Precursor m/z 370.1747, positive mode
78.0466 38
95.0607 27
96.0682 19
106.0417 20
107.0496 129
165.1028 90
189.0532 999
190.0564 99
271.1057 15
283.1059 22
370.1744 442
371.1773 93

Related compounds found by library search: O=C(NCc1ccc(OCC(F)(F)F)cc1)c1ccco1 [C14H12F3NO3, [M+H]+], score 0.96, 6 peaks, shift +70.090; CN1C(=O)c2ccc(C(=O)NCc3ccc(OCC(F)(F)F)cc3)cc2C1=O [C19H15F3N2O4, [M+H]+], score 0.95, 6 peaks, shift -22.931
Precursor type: [M+H]+
Molecular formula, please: C18H22F3N3O2
Fragment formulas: 189.0532 C9H8F3O+; 107.0496 C7H7O+
What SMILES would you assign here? Cn1ccnc1C1OCCCC1NCc1ccc(OCC(F)(F)F)cc1
Which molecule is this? (2S,3S)-2-(1-methyl-1H-imidazol-2-yl)-N-{[4-(2,2,2-trifluoroethoxy)phenyl]methyl}oxan-3-amine
Instrument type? Bruker timsTOF Pro 2
CE: stepped 20/40/60 eV
CCS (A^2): 181.1
